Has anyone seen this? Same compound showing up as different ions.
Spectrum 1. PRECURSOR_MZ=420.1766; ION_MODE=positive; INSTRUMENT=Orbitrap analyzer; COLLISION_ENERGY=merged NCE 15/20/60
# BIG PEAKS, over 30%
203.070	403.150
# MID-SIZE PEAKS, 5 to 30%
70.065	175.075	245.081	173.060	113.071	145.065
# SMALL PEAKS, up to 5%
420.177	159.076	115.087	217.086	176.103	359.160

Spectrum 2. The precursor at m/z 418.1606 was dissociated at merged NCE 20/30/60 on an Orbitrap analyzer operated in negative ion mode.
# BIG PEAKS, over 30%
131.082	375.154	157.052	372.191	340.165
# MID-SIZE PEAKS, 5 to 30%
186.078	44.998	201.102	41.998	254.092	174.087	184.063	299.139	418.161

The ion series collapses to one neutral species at 419.1693 from 420.1766 as [M+H]+; 419.1679 from 418.1606 as [M-H]-.
Question: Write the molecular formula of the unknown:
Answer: C20H25N3O7
Question: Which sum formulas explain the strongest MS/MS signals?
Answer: from the [M-H]- precursor, 375.154 C19H23N2O6-; 340.165 C19H22N3O3-; 131.082 C5H11N2O2-; 44.998 CHO2-; 41.998 CNO-
Question: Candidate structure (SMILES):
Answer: COc1cc2oc(=O)cc(C)c2cc1CCC(=O)NC(CCCNC(N)=O)C(=O)O
Question: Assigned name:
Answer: EiM08-08815
